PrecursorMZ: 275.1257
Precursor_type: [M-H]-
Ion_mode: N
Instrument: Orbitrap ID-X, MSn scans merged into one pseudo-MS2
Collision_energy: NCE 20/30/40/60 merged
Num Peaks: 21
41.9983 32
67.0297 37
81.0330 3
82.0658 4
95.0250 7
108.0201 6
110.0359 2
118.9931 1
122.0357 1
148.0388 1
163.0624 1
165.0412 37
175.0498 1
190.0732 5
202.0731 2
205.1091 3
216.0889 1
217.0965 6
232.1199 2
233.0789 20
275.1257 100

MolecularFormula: C12H16N6O2
Structure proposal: CC(C)n1nccc1C(=O)Nc1cnn(CC(N)=O)c1
